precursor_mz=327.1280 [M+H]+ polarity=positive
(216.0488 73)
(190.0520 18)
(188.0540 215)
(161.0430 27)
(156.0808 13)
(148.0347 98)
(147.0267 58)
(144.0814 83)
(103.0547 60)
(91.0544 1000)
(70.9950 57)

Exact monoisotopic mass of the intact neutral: 326.1201
Possible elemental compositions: C11H17F3N4O4 (+1.6 ppm), C17H18N4OS (+1.8 ppm), C13H20F2O7 (+9.2 ppm); 54 CHNOPSFCl formulas within 10 ppm
Which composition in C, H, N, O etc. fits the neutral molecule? C17H18N4OS
Which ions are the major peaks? 216.0488 C12H10NOS+; 188.0540 C11H10NS+; 91.0544 C7H7+
Hallmark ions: 91.0544 = benzyl/tropylium
Any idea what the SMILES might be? Cc1nc(Cc2ccccc2)sc1C(=O)NCCn1ccnc1
MS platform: Bruker timsTOF Pro 2
Energy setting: 60 eV
Collision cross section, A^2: 184.8
